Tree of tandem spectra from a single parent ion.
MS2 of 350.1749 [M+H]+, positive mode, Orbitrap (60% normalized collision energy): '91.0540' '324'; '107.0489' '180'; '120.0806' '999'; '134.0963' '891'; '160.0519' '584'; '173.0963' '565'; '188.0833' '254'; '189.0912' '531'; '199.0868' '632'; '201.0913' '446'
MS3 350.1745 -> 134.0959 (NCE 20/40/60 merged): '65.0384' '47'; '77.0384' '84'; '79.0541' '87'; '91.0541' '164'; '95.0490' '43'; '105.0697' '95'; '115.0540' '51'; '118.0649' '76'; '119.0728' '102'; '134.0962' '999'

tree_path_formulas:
C22H24NO3+ -(C13H12O3)-> C9H12N+
1. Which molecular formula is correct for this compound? C22H23NO3
2. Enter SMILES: Cc1ccc(C)c(NC(=O)COc2ccc3oc4c(c3c2)CCCC4)c1
